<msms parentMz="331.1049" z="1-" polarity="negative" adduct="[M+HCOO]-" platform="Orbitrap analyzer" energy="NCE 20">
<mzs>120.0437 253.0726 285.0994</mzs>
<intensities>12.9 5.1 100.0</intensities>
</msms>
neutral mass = 286.1066
candidate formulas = C14H14N4O3 (+0.4 ppm), C9H17F3N4OS (-2.9 ppm), C8H20Cl2N6O (-3.0 ppm), C10H18F3N2O2P (+3.1 ppm); 15 CHNOPSFCl formulas within 5 ppm
formula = C14H14N4O3
fragments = 285.0994 C14H13N4O3-; 253.0726 C13H9N4O2-; 120.0437 C5H4N4-
neutral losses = CH2O2 (formic acid from the adduct) to 285.0994
rdbe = 10
smiles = COc1cc2c(cc1CNc1n[nH]c(C)c1C#N)OCO2
